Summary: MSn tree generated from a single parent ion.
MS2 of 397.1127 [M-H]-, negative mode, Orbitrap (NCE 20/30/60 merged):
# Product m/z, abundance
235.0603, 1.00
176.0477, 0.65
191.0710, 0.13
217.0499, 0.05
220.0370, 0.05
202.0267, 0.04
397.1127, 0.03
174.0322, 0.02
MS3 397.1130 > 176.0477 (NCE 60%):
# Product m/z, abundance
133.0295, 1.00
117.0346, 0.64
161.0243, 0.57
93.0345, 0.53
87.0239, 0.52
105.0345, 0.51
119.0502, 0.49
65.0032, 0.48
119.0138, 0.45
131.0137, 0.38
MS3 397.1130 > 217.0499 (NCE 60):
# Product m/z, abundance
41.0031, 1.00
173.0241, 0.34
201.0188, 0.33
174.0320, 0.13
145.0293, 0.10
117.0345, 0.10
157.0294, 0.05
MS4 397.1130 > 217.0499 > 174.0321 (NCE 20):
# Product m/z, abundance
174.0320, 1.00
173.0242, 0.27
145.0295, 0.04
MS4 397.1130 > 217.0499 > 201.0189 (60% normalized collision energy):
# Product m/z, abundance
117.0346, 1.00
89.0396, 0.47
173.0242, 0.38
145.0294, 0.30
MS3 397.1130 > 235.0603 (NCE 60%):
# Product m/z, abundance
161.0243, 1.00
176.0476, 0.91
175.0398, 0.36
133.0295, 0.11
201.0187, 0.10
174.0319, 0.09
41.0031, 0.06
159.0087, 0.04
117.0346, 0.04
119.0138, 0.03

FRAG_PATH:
C18H21O10- -(C8H13O7)-> C10H8O3-
C18H21O10- -(C6H12O6)-> C12H9O4- -(C2H3O)-> C10H6O3-
C18H21O10- -(C6H12O6)-> C12H9O4- -(CH4)-> C11H5O4-
C18H21O10- -(C6H10O5)-> C12H11O5-
{"formula": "C18H22O10", "smiles": "COc1cc2occc2c(OC2OC(CO)C(O)C(O)C2O)c1CCC(=O)O"}
